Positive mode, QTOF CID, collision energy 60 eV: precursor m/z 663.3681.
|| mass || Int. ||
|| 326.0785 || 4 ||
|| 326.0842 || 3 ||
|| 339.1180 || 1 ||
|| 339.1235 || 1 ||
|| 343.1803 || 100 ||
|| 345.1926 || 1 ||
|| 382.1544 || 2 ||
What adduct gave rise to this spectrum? [2M+Na]+. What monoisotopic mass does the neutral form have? 320.1900. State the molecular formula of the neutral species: C18H25FN2O2. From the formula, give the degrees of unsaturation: 7.
